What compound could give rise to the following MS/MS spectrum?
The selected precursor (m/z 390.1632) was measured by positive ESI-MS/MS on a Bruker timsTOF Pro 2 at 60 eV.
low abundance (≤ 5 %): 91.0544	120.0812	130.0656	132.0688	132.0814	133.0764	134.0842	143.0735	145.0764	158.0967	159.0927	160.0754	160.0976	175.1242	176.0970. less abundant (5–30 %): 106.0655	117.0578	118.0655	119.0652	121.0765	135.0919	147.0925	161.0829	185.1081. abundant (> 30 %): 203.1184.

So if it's [M+H]+, the molecule itself is 390.1632 - 1.0073 = 389.1559 Da.
Formula: C20H21F2N3O3, +2.1 ppm, RDBE 11 (one of 102 candidates at 10 ppm).
Can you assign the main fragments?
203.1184 C12H15N2O+, loss of C8H7F2NO2
185.1081 C9H14FN2O+, loss of C11H8FNO2
161.0829 C10H11NO+, loss of C10H11F2N2O2
118.0655 C8H8N+, loss of C12H14F2N2O3
106.0655 C7H8N+, loss of C13H14F2N2O3
Bond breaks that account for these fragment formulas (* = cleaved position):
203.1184 *C(C)Nc1cccc(N2CCCC2=O)c1
161.0829 *c1cccc(N2CCCC2=O)c1
118.0655 *c1cccc(NC(*)C)c1
All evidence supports C20H21F2N3O3 with the connectivity CC(Nc1cccc(N2CCCC2=O)c1)C(=O)Nc1ccccc1OC(F)F.
